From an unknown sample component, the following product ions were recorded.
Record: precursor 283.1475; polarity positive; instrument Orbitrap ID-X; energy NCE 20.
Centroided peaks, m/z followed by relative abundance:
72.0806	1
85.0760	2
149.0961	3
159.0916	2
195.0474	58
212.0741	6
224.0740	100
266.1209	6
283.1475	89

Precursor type [M+H]+; M(neutral) = 283.1475 - 1.0073 = 282.1402 Da.
formula_candidates=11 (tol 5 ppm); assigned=C14H22N2O2S; error=+0.1 ppm; rdbe=5
Interpretation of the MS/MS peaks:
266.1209 C14H20NO2S+, loss of ammonia (H3N)
224.0740 C11H14NO2S+, loss of C3H9N
212.0741 C10H14NO2S+, loss of C4H9N
195.0474 C10H11O2S+, loss of C4H12N2
These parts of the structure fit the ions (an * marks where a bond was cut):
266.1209 *C(C)CCNS(=O)(=O)c1ccc2c(c1)CCCC2
224.0740 *CNS(=O)(=O)c1ccc2c(c1)CCCC2
212.0741 *NS(=O)(=O)c1ccc2c(c1)CCCC2
195.0474 *S(=O)(=O)c1ccc2c(c1)CCCC2
Structure: CC(N)CCNS(=O)(=O)c1ccc2c(c1)CCCC2 (C14H22N2O2S).
